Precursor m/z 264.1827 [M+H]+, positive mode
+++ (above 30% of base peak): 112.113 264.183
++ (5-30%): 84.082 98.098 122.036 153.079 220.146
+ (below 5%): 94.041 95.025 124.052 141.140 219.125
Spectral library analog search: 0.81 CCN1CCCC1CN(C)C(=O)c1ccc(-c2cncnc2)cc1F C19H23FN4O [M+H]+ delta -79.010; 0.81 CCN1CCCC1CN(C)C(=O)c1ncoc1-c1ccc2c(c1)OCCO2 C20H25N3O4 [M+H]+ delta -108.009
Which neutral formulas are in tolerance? C13H21N5O (+3.1 ppm), C11H26N3O2P (-3.2 ppm), C12H26ClN3O (-3.9 ppm); 7 CHNOPSFCl formulas within 10 ppm
From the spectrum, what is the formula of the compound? C13H21N5O
Which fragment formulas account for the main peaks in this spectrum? 153.079 C6H9N4O+; 122.036 C5H4N3O+; 112.113 C7H14N+; 98.098 C6H12N+; 94.041 C4H4N3+; 84.082 C5H10N+
Functional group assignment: amide, tertiary amine, pyrrolidine, pyrimidine
Which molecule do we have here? 4-amino-N-[(1-ethylpyrrolidin-2-yl)methyl]-N-methylpyrimidine-5-carboxamide
Enter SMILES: CCN1CCCC1CN(C)C(=O)c1cncnc1N
MS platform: Bruker timsTOF Pro 2
Collision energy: 20/40/60 eV combined
CCS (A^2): 161.1
